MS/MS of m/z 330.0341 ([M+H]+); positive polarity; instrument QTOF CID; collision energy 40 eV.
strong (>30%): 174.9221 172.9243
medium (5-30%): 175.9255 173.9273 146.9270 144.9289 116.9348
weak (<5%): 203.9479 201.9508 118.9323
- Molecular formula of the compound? C13H16BrNO4
- Interpreted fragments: 172.9243 C5H2BrO2+; 144.9289 C4H2BrO+; 116.9348 C3H2Br+
- Compound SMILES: COC(=O)CN(C(=O)c1coc(Br)c1)C1CCCC1
- What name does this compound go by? methyl 2-[1-(5-bromofuran-3-yl)-N-cyclopentylformamido]acetate
